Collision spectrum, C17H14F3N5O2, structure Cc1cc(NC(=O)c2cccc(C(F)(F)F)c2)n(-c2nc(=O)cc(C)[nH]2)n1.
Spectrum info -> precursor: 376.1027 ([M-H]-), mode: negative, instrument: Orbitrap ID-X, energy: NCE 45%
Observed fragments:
m/z 41.9980[7] (CNO-), 107.0245[22] (C5H3N2O-), 121.0514[8], 122.0353[38] (C5H4N3O-), 125.0350[59], 253.0588[6], 268.0694[100], 290.0905[4], 291.0855[21], 292.0725[15], 293.0647[16], 376.1016[12] (C17H13F3N5O2-)
